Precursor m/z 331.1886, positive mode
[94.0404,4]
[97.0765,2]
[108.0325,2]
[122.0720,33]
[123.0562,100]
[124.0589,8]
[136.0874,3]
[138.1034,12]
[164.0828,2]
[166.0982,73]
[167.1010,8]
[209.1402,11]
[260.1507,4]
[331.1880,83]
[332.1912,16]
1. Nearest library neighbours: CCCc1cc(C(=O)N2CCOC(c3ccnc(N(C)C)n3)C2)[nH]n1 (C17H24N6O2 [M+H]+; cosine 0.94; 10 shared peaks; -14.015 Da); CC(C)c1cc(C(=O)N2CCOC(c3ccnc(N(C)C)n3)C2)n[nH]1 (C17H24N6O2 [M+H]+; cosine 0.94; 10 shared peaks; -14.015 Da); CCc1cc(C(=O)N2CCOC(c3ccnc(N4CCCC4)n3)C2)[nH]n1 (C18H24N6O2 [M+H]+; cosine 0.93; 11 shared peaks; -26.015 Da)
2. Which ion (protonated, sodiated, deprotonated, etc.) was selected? [M+H]+
3. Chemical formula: C16H22N6O2
4. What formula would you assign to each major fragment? 260.1507 C13H18N5O+; 209.1402 C10H17N4O+; 166.0982 C8H12N3O+; 138.1034 C7H12N3+; 123.0562 C6H7N2O+; 122.0720 C6H8N3+; 94.0404 C4H4N3+
5. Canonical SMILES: CCc1cc(C(=O)N2CCOC(c3ccnc(N(C)C)n3)C2)[nH]n1
6. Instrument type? Bruker timsTOF Pro 2
7. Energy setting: 20/40/60 eV combined
8. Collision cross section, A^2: 176.3
